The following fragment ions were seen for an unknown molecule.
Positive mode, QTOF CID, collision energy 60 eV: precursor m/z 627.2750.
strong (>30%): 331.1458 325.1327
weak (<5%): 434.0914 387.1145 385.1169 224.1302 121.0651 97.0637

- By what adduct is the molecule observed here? [2M+Na]+
- What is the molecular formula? C17H19FN2O2
- Compound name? 5-(4-fluorophenyl)-N-{[1-(hydroxymethyl)cyclopropyl]methyl}-1-methyl-1H-pyrrole-2-carboxamide
- Connectivity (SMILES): Cn1c(C(=O)NCC2(CO)CC2)ccc1-c1ccc(F)cc1
